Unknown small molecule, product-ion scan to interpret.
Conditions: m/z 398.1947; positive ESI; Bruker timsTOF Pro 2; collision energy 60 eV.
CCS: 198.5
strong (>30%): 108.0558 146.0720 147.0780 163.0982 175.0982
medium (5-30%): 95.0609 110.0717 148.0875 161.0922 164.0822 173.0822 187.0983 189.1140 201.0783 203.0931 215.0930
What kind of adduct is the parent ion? [M+H]+
If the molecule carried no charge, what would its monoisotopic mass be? 397.1862
What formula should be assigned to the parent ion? C19H24N7O3+
Which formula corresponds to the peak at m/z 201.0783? C10H9N4O+
What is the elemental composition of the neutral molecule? C19H23N7O3
Any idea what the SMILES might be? C1CN(c2c(C(=O)OCC)cnc3c2c(C)nn3C)CC(=O)N1c1cnn(C)c1
